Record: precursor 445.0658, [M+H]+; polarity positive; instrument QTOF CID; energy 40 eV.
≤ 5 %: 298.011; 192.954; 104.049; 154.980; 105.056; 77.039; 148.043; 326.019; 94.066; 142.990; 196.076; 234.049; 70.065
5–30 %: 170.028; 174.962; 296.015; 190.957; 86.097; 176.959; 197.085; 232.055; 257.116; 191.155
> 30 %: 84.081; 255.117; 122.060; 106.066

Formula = C18H21ClN2O5S2
Smiles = Cc1ccc(S(=O)(=O)N2CCCCC2)cc1NS(=O)(=O)c1cccc(Cl)c1O
